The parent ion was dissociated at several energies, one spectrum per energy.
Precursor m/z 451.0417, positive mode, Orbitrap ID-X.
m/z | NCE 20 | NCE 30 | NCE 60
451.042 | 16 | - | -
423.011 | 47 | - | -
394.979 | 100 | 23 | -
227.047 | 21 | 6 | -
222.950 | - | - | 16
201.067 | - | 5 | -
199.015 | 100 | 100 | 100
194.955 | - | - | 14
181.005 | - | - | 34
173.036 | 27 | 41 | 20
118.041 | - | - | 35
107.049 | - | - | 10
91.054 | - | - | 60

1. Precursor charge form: [M+H]+
2. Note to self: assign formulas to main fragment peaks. 423.011 C17H17BrN2O4P+; 394.979 C15H13BrN2O4P+; 227.047 C10H12O4P+; 222.950 C8H4BrN2O+; 194.955 C7H4BrN2+; 91.054 C7H7+
3. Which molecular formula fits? C19H20BrN2O4P
4. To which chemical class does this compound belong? Benzenoids > Benzene and substituted derivatives > Anilides
5. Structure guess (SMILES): CCOP(=O)(Cc1ccc(C(=O)Nc2ccc(Br)cc2C#N)cc1)OCC
6. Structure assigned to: Ibrolipim
